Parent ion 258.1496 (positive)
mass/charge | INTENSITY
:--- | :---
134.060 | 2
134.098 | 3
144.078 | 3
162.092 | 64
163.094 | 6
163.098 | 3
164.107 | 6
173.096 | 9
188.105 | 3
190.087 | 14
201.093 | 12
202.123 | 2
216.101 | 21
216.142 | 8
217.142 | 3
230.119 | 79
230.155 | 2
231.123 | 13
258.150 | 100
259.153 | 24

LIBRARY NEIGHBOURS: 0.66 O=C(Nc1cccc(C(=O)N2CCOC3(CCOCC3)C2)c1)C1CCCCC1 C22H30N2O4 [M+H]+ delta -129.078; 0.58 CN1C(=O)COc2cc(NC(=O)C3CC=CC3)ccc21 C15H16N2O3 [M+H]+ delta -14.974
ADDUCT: [M+H-NH3]+
CANDIDATE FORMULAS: C16H22N2O2 (+2.7 ppm), C11H23ClN6 (+5.8 ppm), C9H19FN8O (+8.3 ppm); 9 CHNOPSFCl formulas within 10 ppm
FORMULA: C16H22N2O2
FRAGMENTS: 230.119 C14H16NO2+, 216.101 C13H14NO2+, 201.093 C13H13O2+, 190.087 C11H12NO2+, 173.096 C12H13O+, 164.107 C10H14NO+, 162.092 C10H12NO+
SMILES: Cc1ccc2c(c1)OC(C)CN2C(=O)CC1(N)CCC1
INSTRUMENT: Bruker timsTOF Pro 2
COLLISION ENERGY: 20 eV
CCS: 158.8
